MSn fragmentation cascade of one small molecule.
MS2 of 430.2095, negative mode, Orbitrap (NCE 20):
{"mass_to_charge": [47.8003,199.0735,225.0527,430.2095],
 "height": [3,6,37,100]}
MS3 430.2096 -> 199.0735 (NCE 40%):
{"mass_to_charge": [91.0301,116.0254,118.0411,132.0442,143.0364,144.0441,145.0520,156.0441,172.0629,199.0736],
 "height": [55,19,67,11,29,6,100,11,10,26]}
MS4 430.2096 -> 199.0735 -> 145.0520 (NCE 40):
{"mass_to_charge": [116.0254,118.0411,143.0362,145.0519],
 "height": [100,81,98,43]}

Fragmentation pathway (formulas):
C22H24N9O- -(C13H17N3O)-> C9H7N6- -(C2H2N2)-> C7H5N4-
{"adduct": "[M-H]-", "formula": "C22H25N9O", "smiles": "CN1CCN(Cc2ccc(NC(=O)c3[nH]ncc3Nc3ncnc4[nH]ccc34)cc2)CC1"}
